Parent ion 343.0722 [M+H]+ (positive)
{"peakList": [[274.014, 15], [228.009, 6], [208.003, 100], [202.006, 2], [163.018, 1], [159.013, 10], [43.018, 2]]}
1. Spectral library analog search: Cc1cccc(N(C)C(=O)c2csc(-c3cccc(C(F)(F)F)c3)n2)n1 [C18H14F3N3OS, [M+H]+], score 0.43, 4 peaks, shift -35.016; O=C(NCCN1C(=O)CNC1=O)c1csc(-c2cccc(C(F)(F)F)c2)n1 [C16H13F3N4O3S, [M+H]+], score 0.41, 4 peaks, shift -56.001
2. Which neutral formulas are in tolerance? C15H13F3N2O2S (-0.2 ppm), C10H16F6N2S2 (-2.9 ppm), C18H15FN2S2 (-3.3 ppm); 57 CHNOPSFCl formulas within 5 ppm
3. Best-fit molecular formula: C15H13F3N2O2S
4. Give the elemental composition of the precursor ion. C15H14F3N2O2S+
5. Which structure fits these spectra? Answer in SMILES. C1N(C(=O)c2nc(-c3cccc(C(F)(F)F)c3)cs2)CC1(C)O
6. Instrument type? Orbitrap ID-X
7. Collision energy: NCE 60%
